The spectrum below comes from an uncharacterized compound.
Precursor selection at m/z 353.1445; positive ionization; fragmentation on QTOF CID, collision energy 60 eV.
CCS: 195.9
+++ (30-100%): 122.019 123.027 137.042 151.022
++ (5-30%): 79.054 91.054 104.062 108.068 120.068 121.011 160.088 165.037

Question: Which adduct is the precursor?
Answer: [M+H]+
Question: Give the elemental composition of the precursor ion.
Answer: C19H21N4OS+
Question: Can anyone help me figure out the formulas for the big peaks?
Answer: 151.022 C8H7OS+, 137.042 C8H9S+, 123.027 C7H7S+
Question: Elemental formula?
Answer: C19H20N4OS
Question: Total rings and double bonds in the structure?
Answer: 12
Question: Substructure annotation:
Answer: amide, thioether, benzene ring, pyridine, pyrazole
Question: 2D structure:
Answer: n1(-c2ccc(NC(=O)c3cc(SC)ccc3C)cn2)nc(C)cc1C
